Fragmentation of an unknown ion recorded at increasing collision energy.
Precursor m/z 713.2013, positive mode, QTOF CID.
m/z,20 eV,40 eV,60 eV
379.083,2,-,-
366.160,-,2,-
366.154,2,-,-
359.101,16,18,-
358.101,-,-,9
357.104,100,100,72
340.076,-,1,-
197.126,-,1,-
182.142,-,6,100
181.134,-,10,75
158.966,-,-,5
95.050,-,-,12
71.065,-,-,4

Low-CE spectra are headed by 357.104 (C16H22ClN2O3S+); high-CE spectra are headed by 182.142 (C10H18N2O+).
Determine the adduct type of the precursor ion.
[2M+H]+
Note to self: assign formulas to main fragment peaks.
357.104 C16H22ClN2O3S+, 182.142 C10H18N2O+, 181.134 C10H17N2O+, 95.050 C6H7O+
Composition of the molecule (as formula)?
C16H21ClN2O3S
Give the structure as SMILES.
NC1CCN(C(=O)C2(S(=O)(=O)c3ccc(Cl)cc3)CCCC2)C1
